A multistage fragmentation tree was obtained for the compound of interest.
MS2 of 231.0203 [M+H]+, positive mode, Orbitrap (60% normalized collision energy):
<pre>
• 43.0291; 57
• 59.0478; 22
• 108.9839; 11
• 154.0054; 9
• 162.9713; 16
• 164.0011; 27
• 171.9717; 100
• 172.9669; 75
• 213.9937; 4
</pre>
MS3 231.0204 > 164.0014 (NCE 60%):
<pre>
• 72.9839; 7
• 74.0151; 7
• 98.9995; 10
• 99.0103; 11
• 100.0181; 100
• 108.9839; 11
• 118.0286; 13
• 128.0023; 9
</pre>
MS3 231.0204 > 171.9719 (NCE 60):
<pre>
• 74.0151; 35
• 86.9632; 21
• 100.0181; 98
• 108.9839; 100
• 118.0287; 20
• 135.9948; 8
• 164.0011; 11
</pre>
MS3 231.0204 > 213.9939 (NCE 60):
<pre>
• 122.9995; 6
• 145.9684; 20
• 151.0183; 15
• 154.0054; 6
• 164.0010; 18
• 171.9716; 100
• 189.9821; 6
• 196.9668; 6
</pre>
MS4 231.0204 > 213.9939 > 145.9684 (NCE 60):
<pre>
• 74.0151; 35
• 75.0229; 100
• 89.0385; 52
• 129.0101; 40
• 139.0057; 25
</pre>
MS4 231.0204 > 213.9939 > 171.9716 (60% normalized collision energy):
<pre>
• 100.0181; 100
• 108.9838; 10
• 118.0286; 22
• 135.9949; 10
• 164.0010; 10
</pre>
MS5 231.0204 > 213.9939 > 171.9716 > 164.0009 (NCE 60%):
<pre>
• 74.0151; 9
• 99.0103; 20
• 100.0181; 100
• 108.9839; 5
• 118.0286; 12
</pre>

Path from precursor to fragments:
C8H9Cl2N4+ -(CH5N3)-> C7H4Cl2N+
C8H9Cl2N4+ -(H3N)-> C8H6Cl2N3+ -(C2H2N3)-> C6H4Cl2+
C8H9Cl2N4+ -(H3N)-> C8H6Cl2N3+ -(CH2N2)-> C7H4Cl2N+
1. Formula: C8H8Cl2N4
2. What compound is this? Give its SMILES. NC(N)=NN=Cc1cccc(Cl)c1Cl
